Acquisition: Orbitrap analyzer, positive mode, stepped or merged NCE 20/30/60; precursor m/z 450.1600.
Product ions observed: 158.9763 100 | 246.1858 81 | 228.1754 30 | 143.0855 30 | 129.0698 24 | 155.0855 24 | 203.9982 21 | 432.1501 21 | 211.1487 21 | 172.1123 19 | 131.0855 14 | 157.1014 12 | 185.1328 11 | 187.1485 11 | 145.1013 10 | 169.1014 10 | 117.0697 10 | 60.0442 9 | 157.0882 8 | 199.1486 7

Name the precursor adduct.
[M+H]+
Monoisotopic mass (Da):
449.1524
Looking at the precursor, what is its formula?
C24H30Cl2NO3+
Main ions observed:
246.1858 C16H24NO+, 228.1754 C16H22N+, 158.9763 C7H5Cl2+
The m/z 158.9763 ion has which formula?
C7H5Cl2+
To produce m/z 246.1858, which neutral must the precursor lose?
C8H6Cl2O2
Composition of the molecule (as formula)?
C24H29Cl2NO3
Record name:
Mevidalen
Annotated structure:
CC1c2cccc(CCC(C)(C)O)c2CC(CO)N1C(=O)Cc1c(Cl)cccc1Cl
